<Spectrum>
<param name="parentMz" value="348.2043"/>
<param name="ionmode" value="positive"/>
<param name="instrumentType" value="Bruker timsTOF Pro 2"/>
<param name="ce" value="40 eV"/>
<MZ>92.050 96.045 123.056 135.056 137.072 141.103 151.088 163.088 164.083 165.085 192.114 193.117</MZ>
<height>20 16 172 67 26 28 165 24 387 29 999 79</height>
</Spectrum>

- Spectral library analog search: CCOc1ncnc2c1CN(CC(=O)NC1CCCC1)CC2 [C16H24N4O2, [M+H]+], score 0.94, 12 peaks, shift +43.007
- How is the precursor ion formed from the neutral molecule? [M+H]+
- Neutral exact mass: 347.1957
- Deduce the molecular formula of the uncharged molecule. C17H25N5O3
- Can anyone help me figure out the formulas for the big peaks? 192.114 C10H14N3O+, 164.083 C8H10N3O+, 151.088 C8H11N2O+, 135.056 C7H7N2O+, 123.056 C6H7N2O+
- Structure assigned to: 2-{4-ethoxy-5H,6H,7H,8H-pyrido[4,3-d]pyrimidin-6-yl}-N-(2-oxoazepan-3-yl)acetamide
- Structural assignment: CCOc1ncnc2c1CN(CC(=O)NC1CCCCNC1=O)CC2
